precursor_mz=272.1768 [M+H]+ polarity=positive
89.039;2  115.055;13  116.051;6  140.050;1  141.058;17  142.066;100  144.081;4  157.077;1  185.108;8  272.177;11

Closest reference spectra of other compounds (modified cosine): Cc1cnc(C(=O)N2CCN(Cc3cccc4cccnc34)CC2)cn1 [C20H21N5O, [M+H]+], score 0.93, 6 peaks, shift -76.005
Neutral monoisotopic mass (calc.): 271.1685
Predicted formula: C16H21N3O
Main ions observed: 185.108 C12H13N2+; 144.081 C10H10N+; 142.066 C10H8N+; 141.058 C10H7N+
To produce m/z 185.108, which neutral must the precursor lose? C4H9NO
Anyone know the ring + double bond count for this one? 8
In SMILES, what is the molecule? CC(C)NC(=O)CN(C)Cc1ccc2ncccc2c1
Instrument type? Bruker timsTOF Pro 2
CE: 20/40/60 eV combined
Collision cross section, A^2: 169.1
